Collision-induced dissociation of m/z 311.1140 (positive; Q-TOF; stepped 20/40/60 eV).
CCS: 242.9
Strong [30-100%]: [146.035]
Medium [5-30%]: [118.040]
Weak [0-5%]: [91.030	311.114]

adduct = [M+H]+
neutral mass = 310.1066
precursor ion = C16H15N4O3+
fragments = 146.035 C7H4N3O+, 118.040 C6H4N3+
formula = C16H14N4O3
rdbe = 12
groups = amide, benzene ring, pyrazole, pyrimidine
smiles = O=C(NCCc1ccc2c(c1)OCO2)c1cnn2cccnc12
